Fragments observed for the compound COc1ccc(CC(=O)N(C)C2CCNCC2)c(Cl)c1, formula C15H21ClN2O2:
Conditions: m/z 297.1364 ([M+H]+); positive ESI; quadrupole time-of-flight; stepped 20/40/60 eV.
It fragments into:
- dominant: 297.1369 [C15H22ClN2O2+] 155.0262 [C8H8ClO+] 84.0809 [C5H10N+] 214.0634 [C10H13ClNO2+]
- intermediate: 115.1232 [C6H15N2+] 91.0544 [C7H7+]
- minor: 112.0079 [C6H5Cl+]
CCS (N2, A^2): 171.3
